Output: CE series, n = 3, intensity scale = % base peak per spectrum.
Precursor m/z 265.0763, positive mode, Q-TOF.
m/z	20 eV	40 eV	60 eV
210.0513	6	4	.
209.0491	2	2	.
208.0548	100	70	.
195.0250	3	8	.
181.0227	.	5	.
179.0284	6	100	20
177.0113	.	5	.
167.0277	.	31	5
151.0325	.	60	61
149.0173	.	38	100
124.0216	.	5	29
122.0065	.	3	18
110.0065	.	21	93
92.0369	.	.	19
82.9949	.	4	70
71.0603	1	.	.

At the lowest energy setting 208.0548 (C9H10N3OS+) is the base peak; at the highest, 149.0173 (C7H5N2S+) is.
Anyone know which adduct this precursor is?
[M+H]+
So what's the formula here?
C11H12N4O2S
Proposed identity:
1,3-dimethyl-1-{3-methyl-[1,2]thiazolo[5,4-b]pyridine-5-carbonyl}urea
Inferred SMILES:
c1nc2snc(C)c2cc1C(=O)N(C)C(=O)NC
